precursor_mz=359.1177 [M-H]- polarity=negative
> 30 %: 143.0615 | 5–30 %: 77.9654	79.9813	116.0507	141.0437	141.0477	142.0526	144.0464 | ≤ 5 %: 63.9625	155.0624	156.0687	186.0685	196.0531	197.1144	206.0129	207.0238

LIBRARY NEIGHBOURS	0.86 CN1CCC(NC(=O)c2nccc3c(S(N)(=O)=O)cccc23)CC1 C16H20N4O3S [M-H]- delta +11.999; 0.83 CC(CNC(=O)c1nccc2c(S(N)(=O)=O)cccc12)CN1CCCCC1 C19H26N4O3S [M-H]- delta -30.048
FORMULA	C17H20N4O3S
SMILES	NS(=O)(=O)c1cccc2c(C(=O)N3CCN(C4CC4)CC3)nccc12
INSTRUMENT	Bruker timsTOF Pro 2
COLLISION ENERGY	60 eV
CCS	192.3
